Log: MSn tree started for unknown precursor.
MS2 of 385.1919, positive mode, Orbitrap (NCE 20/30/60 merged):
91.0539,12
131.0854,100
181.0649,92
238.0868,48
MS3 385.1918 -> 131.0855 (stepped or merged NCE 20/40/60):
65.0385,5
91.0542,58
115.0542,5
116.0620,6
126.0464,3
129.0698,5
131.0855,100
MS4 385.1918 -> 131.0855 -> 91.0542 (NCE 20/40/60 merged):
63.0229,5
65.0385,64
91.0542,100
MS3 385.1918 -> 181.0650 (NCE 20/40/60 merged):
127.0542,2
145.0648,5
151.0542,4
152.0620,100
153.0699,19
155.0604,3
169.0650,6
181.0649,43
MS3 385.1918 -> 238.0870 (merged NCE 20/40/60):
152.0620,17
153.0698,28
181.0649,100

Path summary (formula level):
C25H25N2O2+ -(C15H14N2O2)-> C10H11+ -(C3H4)-> C7H7+
C25H25N2O2+ -(C12H16N2O)-> C13H9O+
C25H25N2O2+ -(C10H13N)-> C15H12NO2+
adduct	[M+H]+
formula	C25H24N2O2
smiles	O=C(CNC(=O)c1ccc(-c2ccccc2)cc1)NC1CCCc2ccccc21
